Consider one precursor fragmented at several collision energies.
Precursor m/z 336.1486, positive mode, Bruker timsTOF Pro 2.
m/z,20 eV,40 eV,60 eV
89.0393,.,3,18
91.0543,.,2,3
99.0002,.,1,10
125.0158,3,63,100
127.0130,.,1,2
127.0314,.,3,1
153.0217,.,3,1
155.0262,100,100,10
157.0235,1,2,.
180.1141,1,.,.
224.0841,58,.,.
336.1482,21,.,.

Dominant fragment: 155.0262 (C8H8ClO+) at low energy, 125.0158 (C7H6Cl+) at high energy.
Selected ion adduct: [M+H]+. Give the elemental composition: C17H22ClN3O2. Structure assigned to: 3-{1-[(4-chloro-2-methoxyphenyl)methyl]pyrrolidin-2-yl}-5-(propan-2-yl)-1,2,4-oxadiazole. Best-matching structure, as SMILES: COc1cc(Cl)ccc1CN1CCCC1c1noc(C(C)C)n1.
